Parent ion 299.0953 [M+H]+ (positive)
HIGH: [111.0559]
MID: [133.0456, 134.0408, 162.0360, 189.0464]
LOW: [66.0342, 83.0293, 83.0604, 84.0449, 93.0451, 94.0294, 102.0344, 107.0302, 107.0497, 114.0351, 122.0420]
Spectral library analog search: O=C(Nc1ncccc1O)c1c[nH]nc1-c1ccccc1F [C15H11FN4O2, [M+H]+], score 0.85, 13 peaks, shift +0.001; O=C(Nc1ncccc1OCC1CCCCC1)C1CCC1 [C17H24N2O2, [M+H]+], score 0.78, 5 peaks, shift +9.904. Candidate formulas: C9H16ClF5N2O (+3.0 ppm), C15H11FN4O2 (+4.8 ppm), C6H14F4N4O5 (-6.7 ppm), C12H17F3O3S (+10.0 ppm); 46 CHNOPSFCl formulas within 10 ppm. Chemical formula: C15H11FN4O2. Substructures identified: amide, benzene ring, pyridine, pyrazole, aryl fluoride. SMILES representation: O=C(Nc1ccncc1O)c1c[nH]nc1-c1ccccc1F. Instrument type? Bruker timsTOF Pro 2. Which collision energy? 60 eV. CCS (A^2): 165.8.
